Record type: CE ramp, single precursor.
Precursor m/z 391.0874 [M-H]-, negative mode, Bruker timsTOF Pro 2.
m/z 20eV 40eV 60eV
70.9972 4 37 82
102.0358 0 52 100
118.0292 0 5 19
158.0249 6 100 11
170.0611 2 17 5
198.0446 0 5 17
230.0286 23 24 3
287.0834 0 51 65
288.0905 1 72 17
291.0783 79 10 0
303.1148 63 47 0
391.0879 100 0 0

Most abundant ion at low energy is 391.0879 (C20H15N4O3S-); at high energy it is 102.0358 (C7H4N-).
FRAGMENTS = 291.0783 C17H11N2O3-, 158.0249 C9H4NO2-, 118.0292 C7H4NO-, 102.0358 C7H4N-
FORMULA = C20H16N4O3S
NAME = 4-methyl-N-{2-[(3-methylphenyl)carbamoyl]-1-benzofuran-3-yl}-1,2,3-thiadiazole-5-carboxamide
SMILES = O=C(Nc1cccc(C)c1)c1oc2ccccc2c1NC(=O)c1snnc1C
